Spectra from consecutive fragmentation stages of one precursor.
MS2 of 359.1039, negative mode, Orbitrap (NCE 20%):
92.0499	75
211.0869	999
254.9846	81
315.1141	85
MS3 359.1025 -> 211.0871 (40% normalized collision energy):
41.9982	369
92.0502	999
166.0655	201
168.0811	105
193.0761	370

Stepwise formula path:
C21H15N2O4- -(C8H4O3)-> C13H11N2O-
adduct	[M-H]-
formula	C21H16N2O4
smiles	O=C(Nc1ccccc1)c1ccccc1NC(=O)c1ccccc1C(=O)O
